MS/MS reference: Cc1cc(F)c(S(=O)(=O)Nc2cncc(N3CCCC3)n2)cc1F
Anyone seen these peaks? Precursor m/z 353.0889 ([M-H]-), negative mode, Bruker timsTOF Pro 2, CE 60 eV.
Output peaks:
msms = {77.9657: 5, 107.0299: 11, 109.0516: 5, 127.0367: 11, 135.0661: 2, 143.0318: 4, 163.0991: 100, 173.0502: 2, 187.0553: 3, 239.0743: 3}
